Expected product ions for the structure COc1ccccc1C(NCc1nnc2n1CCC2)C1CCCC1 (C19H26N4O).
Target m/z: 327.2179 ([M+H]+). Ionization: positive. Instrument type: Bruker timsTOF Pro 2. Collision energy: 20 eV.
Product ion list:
91.0548	3	C7H7+
110.0720	4	C5H8N3+
121.0653	100	C8H9O+
139.0985	79	C6H11N4+
189.1282	33	C13H17O+
327.2191	15	C19H27N4O+
CCS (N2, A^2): 178.1
